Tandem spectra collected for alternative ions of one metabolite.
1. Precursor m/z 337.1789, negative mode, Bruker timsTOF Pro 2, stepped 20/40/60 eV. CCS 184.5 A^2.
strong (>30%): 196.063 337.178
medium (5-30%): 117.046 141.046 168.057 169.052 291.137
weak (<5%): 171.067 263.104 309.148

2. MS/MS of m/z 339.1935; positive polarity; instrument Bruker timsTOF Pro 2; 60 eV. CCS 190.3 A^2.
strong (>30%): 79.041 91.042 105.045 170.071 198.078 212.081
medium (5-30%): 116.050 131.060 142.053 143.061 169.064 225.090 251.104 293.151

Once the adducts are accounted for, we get 338.1862 from 337.1789 as [M-H]-; 338.1862 from 339.1935 as [M+H]+.
FORMULA	C18H22N6O
FRAGMENTS	from the [M+H]+ precursor, 293.151 C16H17N6+; 251.104 C13H11N6+; 225.090 C11H9N6+; 198.078 C10H8N5+; 79.041 C5H5N+
SMILES	CCOC1(CNc2ccc3nnc(-c4ccncc4)n3n2)CCCC1
NAME	N-[(1-ethoxycyclopentyl)methyl]-3-(pyridin-4-yl)-[1,2,4]triazolo[4,3-b]pyridazin-6-amine
